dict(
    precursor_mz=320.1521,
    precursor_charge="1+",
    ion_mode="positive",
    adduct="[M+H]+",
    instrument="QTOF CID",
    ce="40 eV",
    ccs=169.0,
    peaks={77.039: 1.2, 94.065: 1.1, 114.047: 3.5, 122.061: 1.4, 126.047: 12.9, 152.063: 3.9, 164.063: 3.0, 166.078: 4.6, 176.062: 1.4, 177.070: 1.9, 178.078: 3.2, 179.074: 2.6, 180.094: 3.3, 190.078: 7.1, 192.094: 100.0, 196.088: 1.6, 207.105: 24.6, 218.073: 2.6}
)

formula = C15H18FN5O2
smiles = OC1(Cc2nc(C3CC3)no2)CCCN(c2ncc(F)cn2)C1
